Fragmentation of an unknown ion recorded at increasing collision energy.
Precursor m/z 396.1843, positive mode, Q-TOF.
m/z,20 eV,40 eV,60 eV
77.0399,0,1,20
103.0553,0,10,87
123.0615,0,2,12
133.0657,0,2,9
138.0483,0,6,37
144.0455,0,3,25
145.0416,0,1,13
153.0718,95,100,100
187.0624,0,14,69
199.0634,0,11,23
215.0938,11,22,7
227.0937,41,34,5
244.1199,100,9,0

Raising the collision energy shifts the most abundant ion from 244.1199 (C12H14N5O+) to 153.0718 (C9H10FO+).
1. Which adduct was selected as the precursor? [M+H]+
2. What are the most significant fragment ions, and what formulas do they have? 244.1199 C12H14N5O+, 153.0718 C9H10FO+, 123.0615 C8H8F+
3. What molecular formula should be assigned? C21H22FN5O2
4. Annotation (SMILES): CCn1c(=O)c2ccccc2n2c(CNC(C)c3c(F)cccc3OC)nnc12
5. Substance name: 4-ethyl-1-({[1-(2-fluoro-6-methoxyphenyl)ethyl]amino}methyl)-4H,5H-[1,2,4]triazolo[4,3-a]quinazolin-5-one
